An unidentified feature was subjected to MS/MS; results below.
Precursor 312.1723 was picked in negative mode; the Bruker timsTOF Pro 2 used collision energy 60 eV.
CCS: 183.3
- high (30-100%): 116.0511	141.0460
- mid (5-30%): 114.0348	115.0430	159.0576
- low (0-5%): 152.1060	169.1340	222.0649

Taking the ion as [M-H]-, the neutral mass is 312.1723 + 1.0073 = 313.1796 Da.
There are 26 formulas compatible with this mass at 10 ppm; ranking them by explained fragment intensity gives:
C18H23N3O2 +1.8 ppm, 99%
C11H23N9S -0.4 ppm, 57%
C11H20FN9O +6.7 ppm, 57%
C13H24ClN7 +4.5 ppm, 52%
Going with C18H23N3O2 here - most fragments fit it, +1.8 ppm off, RDBE 9.
So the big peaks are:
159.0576 C9H7N2O-, loss of C9H15NO
141.0460 C9H5N2-, loss of C9H17NO2
116.0511 C8H6N-, loss of C10H16N2O2
115.0430 C8H5N-, loss of C10H17N2O2
114.0348 C8H4N-, loss of C10H18N2O2
Q: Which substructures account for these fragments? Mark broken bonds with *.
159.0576 *NC(=O)c1ccc2cc[nH]c2c1
116.0511 *c1ccc2cc[nH]c2c1
115.0430 *c1ccc2cc[nH]c2c1
114.0348 *c1ccc2cc[nH]c2c1
Output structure CCNC(=O)C1(NC(=O)c2ccc3cc[nH]c3c2)CCCCC1, formula C18H23N3O2.
